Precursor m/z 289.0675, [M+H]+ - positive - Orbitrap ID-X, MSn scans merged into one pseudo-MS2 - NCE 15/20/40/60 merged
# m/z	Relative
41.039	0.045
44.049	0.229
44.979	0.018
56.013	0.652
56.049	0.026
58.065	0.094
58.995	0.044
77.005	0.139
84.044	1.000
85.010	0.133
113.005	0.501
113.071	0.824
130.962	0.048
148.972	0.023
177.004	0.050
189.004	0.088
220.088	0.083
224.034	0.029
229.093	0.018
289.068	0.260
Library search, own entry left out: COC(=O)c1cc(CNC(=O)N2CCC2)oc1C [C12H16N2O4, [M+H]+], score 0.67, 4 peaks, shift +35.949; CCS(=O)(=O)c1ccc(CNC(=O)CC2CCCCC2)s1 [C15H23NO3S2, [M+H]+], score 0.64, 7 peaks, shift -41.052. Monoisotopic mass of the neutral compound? 288.0602. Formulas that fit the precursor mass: C11H16N2O3S2 (0.0 ppm), C8H12ClF3N4O2 (+0.5 ppm), C10H18ClFO4S (+1.3 ppm), C14H12F4S (+2.2 ppm), C13H11F3O4 (-2.5 ppm); 26 CHNOPSFCl formulas within 5 ppm. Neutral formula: C11H16N2O3S2. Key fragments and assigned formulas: 113.071 C5H9N2O+, 84.044 C4H6NO+, 77.005 C2H5OS+, 56.013 C2H2NO+, 44.049 C2H6N+. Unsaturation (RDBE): 5. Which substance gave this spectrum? N-{[5-(ethanesulfonyl)thiophen-2-yl]methyl}azetidine-1-carboxamide. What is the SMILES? CCS(=O)(=O)c1ccc(CNC(=O)N2CCC2)s1.
